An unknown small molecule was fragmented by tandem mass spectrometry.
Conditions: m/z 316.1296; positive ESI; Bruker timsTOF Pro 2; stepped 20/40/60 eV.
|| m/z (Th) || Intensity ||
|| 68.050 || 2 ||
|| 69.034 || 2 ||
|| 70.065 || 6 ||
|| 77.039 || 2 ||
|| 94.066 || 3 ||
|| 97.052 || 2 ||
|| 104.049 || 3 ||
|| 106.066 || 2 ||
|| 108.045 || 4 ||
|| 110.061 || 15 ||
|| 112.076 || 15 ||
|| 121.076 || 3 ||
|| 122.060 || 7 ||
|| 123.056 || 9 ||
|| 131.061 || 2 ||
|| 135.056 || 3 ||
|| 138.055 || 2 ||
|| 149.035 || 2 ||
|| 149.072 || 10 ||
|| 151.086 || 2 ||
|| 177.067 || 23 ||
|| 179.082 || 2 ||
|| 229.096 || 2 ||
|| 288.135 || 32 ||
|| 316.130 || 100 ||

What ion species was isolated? [M+H]+. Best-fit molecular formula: C16H17N3O4. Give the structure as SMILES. Cc1noc(C)c1CC(=O)Nc1ccc2c(c1)NC(=O)C(C)O2.
